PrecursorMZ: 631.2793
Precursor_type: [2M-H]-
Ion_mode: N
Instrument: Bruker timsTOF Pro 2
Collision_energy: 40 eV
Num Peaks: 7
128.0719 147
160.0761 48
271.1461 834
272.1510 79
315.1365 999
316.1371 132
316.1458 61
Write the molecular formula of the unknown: C17H20N2O4. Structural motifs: carboxylic acid; amide; lactam; benzene ring; pyrrolidine. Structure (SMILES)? O=C(O)CC1CCCN1C(=O)CN1C(=O)CCc2ccccc21.
